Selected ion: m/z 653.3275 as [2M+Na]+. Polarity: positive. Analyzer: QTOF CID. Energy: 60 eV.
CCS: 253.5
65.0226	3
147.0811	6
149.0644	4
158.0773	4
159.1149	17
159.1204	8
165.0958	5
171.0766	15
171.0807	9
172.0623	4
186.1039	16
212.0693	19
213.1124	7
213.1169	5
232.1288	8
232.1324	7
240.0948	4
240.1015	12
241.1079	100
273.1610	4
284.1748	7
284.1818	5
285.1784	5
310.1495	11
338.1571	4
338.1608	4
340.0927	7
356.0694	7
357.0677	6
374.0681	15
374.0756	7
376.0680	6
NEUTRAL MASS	315.1695
FORMULA	C16H21N5O2
FRAGMENTS	241.1079 C13H13N4O+; 212.0693 C11H11NNaO2+; 171.0807 C12H11O+
GROUPS	amide; benzene ring; pyrrolidine
SMILES	CCOc1ccc(C2CCCN2C(=O)Cn2nnnc2C)cc1
